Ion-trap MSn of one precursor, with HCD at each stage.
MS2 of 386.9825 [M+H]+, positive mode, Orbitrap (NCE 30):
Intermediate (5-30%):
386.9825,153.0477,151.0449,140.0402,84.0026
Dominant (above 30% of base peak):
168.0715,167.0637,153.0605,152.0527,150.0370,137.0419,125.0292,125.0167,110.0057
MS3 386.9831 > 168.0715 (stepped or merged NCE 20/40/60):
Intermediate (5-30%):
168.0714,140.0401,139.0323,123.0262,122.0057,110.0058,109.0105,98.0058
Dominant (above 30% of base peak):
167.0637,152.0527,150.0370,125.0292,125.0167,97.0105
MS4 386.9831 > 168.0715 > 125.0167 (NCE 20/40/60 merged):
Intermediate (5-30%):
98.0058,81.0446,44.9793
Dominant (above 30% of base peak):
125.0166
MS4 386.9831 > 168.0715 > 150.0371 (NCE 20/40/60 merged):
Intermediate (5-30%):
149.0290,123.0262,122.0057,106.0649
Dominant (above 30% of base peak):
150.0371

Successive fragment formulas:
C14H16BrN2O2S2+ -(C6H4BrO2S)-> C8H12N2S+ -(C3H7)-> C5H5N2S+
C14H16BrN2O2S2+ -(C6H4BrO2S)-> C8H12N2S+ -(H4N)-> C8H8NS+
{"formula": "C14H15BrN2O2S2", "smiles": "CC(C)C(=NNS(=O)(=O)c1ccc(Br)cc1)c1cccs1"}
